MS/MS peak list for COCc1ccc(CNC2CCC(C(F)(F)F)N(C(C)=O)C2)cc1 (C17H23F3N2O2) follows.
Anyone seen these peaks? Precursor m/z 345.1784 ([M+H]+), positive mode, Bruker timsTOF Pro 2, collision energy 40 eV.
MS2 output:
77.039|42
79.054|77
91.054|337
103.054|162
105.070|508
107.086|50
117.070|24
119.049|108
119.073|33
120.057|84
135.081|1000
152.069|288
